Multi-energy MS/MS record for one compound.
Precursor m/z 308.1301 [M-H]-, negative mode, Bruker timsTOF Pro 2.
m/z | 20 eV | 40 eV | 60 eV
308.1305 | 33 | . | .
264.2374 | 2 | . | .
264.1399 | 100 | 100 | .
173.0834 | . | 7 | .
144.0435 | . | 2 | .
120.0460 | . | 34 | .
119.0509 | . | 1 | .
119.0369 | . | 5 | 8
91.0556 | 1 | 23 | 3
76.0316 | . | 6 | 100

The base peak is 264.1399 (C18H18NO-) when the collision energy is low and 76.0316 (C6H4-) when it is high.
1. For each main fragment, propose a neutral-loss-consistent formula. 264.1399 C18H18NO-; 120.0460 C7H6NO-; 91.0556 C7H7-; 76.0316 C6H4-
2. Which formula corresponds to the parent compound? C19H19NO3
3. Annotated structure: O=C(O)c1ccc(C(=O)NC(Cc2ccccc2)C2CC2)cc1
